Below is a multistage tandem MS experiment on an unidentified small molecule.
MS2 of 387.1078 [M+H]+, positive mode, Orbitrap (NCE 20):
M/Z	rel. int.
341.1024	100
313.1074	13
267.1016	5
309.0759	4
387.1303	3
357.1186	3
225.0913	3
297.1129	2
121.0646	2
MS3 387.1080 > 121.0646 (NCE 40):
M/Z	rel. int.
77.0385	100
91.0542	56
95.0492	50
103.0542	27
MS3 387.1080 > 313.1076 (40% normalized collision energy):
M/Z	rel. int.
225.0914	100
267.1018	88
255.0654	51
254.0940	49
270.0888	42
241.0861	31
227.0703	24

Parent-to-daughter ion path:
C20H19O8+ -(C2H2O3)-> C18H17O5+
Formula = C20H18O8
Class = Benzene and substituted derivatives / Biphenyls and derivatives
Smiles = COc1cc(-c2ccc(O)cc2)c(OC)c(O)c1C1=CC(=O)OC1CC(=O)O
Name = Terphenolide
